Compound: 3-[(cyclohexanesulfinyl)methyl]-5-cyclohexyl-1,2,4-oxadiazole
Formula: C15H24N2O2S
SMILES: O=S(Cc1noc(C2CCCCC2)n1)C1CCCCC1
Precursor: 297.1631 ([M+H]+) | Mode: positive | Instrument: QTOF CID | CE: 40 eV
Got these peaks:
79.0545:52 81.0704:281 83.0861:999 87.9856:29 89.0172:64 93.0700:27 105.0120:43 108.0808:30 110.0969:326 113.0422:69 114.9963:91 129.0118:70 142.0687:274 143.0278:45 167.0642:37 197.0749:200
